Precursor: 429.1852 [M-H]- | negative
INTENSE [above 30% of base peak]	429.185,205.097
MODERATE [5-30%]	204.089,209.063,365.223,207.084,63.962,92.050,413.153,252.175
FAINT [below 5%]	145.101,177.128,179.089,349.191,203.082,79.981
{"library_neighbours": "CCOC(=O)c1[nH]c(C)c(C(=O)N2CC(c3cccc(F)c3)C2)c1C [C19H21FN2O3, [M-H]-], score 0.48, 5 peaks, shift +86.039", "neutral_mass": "430.1926", "candidate_formulas": "C23H30N2O4S (-0.4 ppm), C20H28F2N2O6 (+2.2 ppm), C13H31FN8O3S2 (-4.6 ppm), C19H29F2N4O3P (-4.8 ppm), C23H27FN2O5 (+4.8 ppm); 77 CHNOPSFCl formulas within 5 ppm", "formula": "C23H30N2O4S", "smiles": "Cc1cc(C(C)(C)C)cc(S(=O)(=O)Nc2ccc(C(=O)N3CCOCC3)cc2)c1C", "instrument": "Orbitrap ID-X", "collision_energy": "NCE 20/60/75 merged"}
